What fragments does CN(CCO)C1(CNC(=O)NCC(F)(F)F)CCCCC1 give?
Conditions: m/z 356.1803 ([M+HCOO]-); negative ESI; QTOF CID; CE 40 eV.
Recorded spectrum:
154.1236:1.00 211.1451:0.87 136.0762:0.08 167.1208:0.05 78.0159:0.05 168.1049:0.03 183.1445:0.03 111.0823:0.02
Collision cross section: 178.6
